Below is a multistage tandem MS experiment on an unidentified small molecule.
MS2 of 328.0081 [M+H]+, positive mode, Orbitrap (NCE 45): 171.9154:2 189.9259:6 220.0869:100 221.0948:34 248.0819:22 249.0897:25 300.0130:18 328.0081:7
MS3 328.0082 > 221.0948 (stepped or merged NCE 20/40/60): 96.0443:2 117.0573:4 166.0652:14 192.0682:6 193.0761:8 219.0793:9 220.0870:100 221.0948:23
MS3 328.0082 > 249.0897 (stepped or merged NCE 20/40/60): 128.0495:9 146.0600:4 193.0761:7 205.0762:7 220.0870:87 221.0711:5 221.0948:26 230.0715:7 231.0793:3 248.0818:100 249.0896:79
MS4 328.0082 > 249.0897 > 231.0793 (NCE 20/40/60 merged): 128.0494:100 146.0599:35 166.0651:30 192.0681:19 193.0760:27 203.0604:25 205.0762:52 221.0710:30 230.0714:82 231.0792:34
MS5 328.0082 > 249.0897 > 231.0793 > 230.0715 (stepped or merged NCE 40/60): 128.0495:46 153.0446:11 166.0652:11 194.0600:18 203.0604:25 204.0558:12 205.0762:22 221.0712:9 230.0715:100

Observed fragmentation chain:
C15H11BrN3O+ -(CBrO)-> C14H11N3+
C15H11BrN3O+ -(Br)-> C15H11N3O+ -(H2O)-> C15H9N3+ -(H)-> C15H8N3+
FORMULA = C15H10BrN3O
SMILES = O=C1Cc2c([nH]c3ccc(Br)cc23)-c2ncccc2N1
NAME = 1-Azakenpaullone
